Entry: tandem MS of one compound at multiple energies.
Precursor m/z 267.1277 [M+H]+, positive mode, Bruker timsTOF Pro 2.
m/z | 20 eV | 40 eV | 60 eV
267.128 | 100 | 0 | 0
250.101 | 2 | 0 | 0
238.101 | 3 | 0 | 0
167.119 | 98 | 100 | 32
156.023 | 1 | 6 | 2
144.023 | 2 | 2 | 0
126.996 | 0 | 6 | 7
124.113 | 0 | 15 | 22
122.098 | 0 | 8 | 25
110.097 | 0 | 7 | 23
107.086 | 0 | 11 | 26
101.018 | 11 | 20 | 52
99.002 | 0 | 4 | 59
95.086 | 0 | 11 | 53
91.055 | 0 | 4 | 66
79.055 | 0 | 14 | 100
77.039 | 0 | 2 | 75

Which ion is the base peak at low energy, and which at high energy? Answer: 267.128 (C12H19N4OS+) and 79.055 (C6H7+), respectively.
Fragments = 167.119 C9H15N2O+, 124.113 C8H14N+, 122.098 C8H12N+, 110.097 C7H12N+, 107.086 C8H11+, 101.018 C3H5N2S+, 99.002 C3H3N2S+, 95.086 C7H11+
Formula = C12H18N4OS
Smiles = Cc1nnc(C(=O)NCC23CCCC2NCC3)s1
Name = rac-N-{[(3aR,6aR)-octahydrocyclopenta[b]pyrrol-3a-yl]methyl}-5-methyl-1,3,4-thiadiazole-2-carboxamide
